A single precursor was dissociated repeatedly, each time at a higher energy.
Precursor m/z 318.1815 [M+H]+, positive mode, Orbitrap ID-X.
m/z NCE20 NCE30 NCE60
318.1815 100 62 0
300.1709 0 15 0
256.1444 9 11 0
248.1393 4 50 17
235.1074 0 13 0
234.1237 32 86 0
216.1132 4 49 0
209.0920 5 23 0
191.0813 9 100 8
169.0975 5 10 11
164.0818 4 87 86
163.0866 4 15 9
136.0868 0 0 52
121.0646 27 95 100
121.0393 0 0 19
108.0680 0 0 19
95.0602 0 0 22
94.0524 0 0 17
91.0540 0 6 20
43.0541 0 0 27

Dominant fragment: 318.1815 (C17H24N3O3+) at low energy, 121.0646 (C8H9O+) at high energy.
{"fragments": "300.1709 C17H22N3O2+, 256.1444 C15H18N3O+, 248.1393 C13H18N3O2+, 235.1074 C12H15N2O3+, 234.1237 C12H16N3O2+, 216.1132 C12H14N3O+, 191.0813 C10H11N2O2+, 164.0818 C8H10N3O+", "formula": "C17H23N3O3", "smiles": "CC(C)C(=O)Nc1cc(C(=O)N2CCOCC2C2CC2)ccn1"}
